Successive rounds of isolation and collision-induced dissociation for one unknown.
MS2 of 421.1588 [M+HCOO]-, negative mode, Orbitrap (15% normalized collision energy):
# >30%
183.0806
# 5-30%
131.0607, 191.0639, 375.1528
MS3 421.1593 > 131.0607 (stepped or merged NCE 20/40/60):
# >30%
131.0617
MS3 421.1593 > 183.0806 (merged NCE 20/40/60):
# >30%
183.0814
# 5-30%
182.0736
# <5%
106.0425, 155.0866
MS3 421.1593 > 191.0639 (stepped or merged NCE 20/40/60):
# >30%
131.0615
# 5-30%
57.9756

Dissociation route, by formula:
C24H25N2O3S- -(C16H18O3S)-> C8H7N2-
C24H25N2O3S- -(C14H14O3)-> C10H11N2S-
{"formula": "C23H24N2OS", "smiles": "c1(C)ccccc1NC(S)=NCCOc1ccccc1Cc1ccccc1"}
